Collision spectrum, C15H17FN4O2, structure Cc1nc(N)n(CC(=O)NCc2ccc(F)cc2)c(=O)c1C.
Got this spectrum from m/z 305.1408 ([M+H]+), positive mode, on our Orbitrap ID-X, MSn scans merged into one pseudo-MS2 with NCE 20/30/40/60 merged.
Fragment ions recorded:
    (53.039 7)
    (55.029 7)
    (55.054 5)
    (56.049 3)
    (68.049 4)
    (69.008 10)
    (109.045 5)
    (110.060 9)
    (123.055 23)
    (152.082 69)
    (180.077 100)
    (305.141 13)
